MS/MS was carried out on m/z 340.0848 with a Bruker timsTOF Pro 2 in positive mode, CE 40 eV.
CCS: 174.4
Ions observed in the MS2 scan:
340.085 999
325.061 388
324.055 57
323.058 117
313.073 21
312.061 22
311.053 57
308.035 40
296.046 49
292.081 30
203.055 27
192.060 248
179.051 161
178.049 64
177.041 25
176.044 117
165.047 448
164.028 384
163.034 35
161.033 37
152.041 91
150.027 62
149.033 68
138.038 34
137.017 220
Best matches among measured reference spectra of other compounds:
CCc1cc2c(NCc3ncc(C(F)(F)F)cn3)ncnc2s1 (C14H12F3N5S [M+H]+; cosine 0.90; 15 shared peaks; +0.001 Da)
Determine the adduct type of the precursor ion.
[M+H]+
Formula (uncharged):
C14H12F3N5S
Suggested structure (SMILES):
CCc1cc2c(NCc3nccc(C(F)(F)F)n3)ncnc2s1
